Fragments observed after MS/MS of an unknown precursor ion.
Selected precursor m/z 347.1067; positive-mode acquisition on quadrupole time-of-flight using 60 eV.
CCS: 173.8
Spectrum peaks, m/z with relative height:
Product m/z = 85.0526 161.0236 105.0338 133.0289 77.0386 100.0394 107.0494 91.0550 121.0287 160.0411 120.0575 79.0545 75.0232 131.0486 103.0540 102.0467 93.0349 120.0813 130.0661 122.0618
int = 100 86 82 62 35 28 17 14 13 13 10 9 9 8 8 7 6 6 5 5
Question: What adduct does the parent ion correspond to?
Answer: [M+H]+
Question: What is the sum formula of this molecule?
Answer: C17H18N2O4S
Question: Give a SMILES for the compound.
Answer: NC(=O)c1cccc(OCC(=O)NCCS(=O)c2ccccc2)c1
Question: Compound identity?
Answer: 3-({[2-(benzenesulfinyl)ethyl]carbamoyl}methoxy)benzamide
